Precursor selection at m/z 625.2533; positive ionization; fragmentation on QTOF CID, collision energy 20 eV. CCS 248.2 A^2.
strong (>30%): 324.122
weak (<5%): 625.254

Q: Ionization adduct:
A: [2M+Na]+
Q: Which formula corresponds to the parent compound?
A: C17H19NO4
